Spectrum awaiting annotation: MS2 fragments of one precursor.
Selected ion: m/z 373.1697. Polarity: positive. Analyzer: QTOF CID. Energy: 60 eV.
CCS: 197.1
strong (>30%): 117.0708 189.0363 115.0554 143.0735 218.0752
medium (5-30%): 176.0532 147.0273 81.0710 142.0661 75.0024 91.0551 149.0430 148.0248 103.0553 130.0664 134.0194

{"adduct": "[M+H]+", "formula": "C19H24N4O2S", "groups": "amide; benzene ring", "name": "4-methyl-N-({[5-(1-phenylcyclopropyl)-1,3,4-thiadiazol-2-yl]carbamoyl}methyl)pentanamide", "smiles": "c1cccc(C2(c3nnc(NC(=O)CNC(=O)CCC(C)C)s3)CC2)c1"}
